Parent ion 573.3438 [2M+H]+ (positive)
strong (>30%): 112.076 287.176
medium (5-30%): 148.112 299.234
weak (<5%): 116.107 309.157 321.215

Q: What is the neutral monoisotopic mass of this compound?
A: 286.1681
Q: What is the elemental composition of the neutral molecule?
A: C17H22N2O2
Q: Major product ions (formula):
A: 287.176 C17H23N2O2+; 148.112 C10H14N+; 112.076 C6H10NO+
Q: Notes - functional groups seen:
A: amide; lactam; benzene ring
Q: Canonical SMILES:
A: CN1C(=O)CCCC1C(=O)N1CCCc2ccccc2C1
Q: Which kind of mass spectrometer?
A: Bruker timsTOF Pro 2
Q: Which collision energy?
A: 40 eV
Q: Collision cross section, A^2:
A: 252.4
